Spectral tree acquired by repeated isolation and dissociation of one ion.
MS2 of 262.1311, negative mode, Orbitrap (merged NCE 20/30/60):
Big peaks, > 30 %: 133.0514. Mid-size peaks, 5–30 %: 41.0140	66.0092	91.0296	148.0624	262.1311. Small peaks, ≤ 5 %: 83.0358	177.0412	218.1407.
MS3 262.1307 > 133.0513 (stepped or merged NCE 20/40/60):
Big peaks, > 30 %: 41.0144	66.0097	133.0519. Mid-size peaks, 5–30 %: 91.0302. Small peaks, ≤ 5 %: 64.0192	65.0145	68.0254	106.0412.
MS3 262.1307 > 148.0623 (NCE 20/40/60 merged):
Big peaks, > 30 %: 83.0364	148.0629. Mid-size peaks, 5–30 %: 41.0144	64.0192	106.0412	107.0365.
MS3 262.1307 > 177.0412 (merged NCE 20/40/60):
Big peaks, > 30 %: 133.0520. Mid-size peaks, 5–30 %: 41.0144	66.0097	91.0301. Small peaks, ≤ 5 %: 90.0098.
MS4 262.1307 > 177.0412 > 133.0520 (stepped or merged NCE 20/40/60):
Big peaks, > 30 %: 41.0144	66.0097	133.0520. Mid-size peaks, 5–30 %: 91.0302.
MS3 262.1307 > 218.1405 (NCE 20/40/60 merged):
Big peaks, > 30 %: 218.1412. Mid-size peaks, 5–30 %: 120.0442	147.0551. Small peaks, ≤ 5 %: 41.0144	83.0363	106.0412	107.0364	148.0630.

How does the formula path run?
C12H16N5O2- -(C6H11NO2)-> C6H5N4-
C12H16N5O2- -(C6H10O2)-> C6H6N5-
C12H16N5O2- -(C5H11N)-> C7H5N4O2- -(CO2)-> C6H5N4-
C12H16N5O2- -(CO2)-> C11H16N5-
Which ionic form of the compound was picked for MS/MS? [M-H]-. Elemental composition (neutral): C12H17N5O2. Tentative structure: Cc1cc(NC(CCCC)C(=O)O)n2ncnc2n1.
